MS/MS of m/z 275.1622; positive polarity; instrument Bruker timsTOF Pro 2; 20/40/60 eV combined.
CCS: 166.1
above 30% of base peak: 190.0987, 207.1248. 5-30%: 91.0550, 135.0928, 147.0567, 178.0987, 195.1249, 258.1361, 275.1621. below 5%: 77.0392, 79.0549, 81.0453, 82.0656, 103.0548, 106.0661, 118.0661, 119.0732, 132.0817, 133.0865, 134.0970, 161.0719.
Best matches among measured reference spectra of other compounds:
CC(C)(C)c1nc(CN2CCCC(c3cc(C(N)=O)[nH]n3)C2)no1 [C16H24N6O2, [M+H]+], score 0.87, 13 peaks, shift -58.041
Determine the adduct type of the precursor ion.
[M+H]+
Write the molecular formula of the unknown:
C13H18N6O
Title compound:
3-{1-[(1H-imidazol-2-yl)methyl]piperidin-3-yl}-1H-pyrazole-5-carboxamide
Which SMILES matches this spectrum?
NC(=O)c1cc(C2CCCN(Cc3ncc[nH]3)C2)n[nH]1
